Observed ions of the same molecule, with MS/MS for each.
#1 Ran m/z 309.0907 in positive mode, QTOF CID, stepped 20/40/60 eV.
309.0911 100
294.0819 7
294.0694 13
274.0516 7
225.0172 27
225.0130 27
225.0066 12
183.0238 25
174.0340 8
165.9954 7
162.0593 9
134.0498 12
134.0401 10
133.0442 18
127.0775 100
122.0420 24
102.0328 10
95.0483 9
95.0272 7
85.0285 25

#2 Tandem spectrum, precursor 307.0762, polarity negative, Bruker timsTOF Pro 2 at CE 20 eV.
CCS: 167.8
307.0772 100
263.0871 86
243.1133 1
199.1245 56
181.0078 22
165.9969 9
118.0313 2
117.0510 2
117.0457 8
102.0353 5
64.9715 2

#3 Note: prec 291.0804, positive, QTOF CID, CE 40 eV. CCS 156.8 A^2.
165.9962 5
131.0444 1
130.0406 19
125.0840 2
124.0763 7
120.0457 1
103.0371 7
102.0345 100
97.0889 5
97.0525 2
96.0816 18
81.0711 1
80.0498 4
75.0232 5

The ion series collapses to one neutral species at 308.0834 from 309.0907 as [M+H]+; 308.0835 from 307.0762 as [M-H]-; 308.0837 from 291.0804 as [M+H-H2O]+.
{"formula": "C14H16N2O4S", "fragments": "from the [M+H-H2O]+ precursor, 124.0763 C7H10NO+; 102.0345 C7H4N+; 97.0889 C6H11N+; 96.0816 C6H10N+; 75.0232 C6H3+", "smiles": "c1ccc(C#N)c(S(=O)(=O)N2CCCC2CCC(=O)O)c1"}
